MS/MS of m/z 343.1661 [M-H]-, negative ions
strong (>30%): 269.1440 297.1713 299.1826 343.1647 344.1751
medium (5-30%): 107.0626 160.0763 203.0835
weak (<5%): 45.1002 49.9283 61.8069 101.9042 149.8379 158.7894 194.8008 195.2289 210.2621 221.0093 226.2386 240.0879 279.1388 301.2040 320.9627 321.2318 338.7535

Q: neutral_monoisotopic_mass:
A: 344.1736
Q: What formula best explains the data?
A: C19H24N2O4
Q: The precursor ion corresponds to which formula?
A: C19H23N2O4-
Q: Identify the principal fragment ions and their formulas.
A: 160.0763 C10H10NO-; 107.0626 C6H7N2-
Q: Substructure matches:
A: carboxylic acid; amide; lactam; benzene ring; piperidine
Q: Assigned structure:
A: O=C(O)CCC1CCCCN1C(=O)c1ccc(N2CCCC2=O)cc1
Q: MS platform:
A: Bruker timsTOF Pro 2
Q: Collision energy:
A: 20/40/60 eV combined
Q: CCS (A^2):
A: 193.3
